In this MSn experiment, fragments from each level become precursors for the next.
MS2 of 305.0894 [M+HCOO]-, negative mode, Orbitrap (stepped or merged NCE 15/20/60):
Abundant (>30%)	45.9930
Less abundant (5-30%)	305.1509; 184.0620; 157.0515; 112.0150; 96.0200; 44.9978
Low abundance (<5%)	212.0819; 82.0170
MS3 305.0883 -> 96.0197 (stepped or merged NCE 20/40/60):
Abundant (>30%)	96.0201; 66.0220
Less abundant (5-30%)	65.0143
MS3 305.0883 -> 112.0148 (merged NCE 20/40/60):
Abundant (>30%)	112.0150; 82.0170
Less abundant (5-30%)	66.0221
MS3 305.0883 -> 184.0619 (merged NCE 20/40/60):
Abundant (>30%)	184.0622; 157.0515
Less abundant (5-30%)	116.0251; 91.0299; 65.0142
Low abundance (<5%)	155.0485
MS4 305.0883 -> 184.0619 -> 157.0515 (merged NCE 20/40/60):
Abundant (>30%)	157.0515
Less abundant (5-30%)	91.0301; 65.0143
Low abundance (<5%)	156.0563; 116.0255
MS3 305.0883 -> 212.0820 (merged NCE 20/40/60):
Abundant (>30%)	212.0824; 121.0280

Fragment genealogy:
C13H13N4O5- -(C10H11NO4)-> C3H2N3O-
C13H13N4O5- -(C10H11NO3)-> C3H2N3O2-
C13H13N4O5- -(CH3NO4)-> C12H10N3O-
formula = C12H12N4O3
smiles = O=C(Cn1ccnc1[N+](=O)[O-])NCc1ccccc1
name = Benznidazole
